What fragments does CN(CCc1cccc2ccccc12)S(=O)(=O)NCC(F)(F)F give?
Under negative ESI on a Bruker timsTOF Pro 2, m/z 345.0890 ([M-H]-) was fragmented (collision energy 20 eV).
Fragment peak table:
m_z: [171.004, 191.011, 345.088, 93.996, 143.993]
I: [100, 92, 15, 6, 6]
ann: ["C3H5F2N2O2S-", null, "C15H16F3N2O2S-", "CH4NO2S-", "C2H4F2NO2S-"]
CCS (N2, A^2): 184.4
